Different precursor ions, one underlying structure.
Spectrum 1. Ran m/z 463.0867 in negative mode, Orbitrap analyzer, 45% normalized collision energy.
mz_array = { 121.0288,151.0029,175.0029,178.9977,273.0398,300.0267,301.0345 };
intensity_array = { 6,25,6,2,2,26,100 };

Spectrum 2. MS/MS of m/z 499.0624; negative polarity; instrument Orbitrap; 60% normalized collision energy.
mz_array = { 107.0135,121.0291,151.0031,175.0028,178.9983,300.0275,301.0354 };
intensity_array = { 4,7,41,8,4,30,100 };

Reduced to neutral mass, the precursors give 464.0940 from 463.0867 as [M-H]-; 464.0930 from 499.0624 as [M+Cl]-.
1. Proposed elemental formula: C21H20O12
2. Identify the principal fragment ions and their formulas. from the [M+Cl]- precursor, 301.0354 C15H9O7-; 300.0275 C15H8O7-; 175.0028 C9H3O4-; 151.0031 C7H3O4-; 107.0135 C6H3O2-
3. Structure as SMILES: O=c1c(O)c(-c2ccc(O)c(O)c2)oc2cc(OC3OC(CO)C(O)C(O)C3O)cc(O)c12
4. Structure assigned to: Quercimeritrin
5. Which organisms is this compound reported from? Salix purpurea, Salix pentandroides, Salix caprea and 38 more
